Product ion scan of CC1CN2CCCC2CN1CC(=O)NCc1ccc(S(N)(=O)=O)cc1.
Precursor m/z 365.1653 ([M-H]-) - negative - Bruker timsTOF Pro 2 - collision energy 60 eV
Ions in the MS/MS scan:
Faint [≤ 5 %]: m/z 92.051, 106.066, 120.045, 120.049, 147.068, 185.044, 196.142, 196.149
Moderate [5–30 %]: m/z 63.962, 78.974, 79.982, 117.046, 156.013, 161.073, 185.037, 211.016, 225.038
Intense [> 30 %]: m/z 119.061, 169.021, 183.023
